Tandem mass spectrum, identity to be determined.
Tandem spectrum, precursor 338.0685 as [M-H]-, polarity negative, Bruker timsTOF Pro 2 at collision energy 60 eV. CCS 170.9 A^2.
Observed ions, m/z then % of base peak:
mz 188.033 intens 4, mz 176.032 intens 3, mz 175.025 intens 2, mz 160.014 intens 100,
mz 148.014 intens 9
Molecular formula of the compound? C13H16F3NO4S. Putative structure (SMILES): O=S(=O)(NCC1CCCOC1)c1cc(O)cc(C(F)(F)F)c1. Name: 3-hydroxy-N-[(oxan-3-yl)methyl]-5-(trifluoromethyl)benzene-1-sulfonamide.
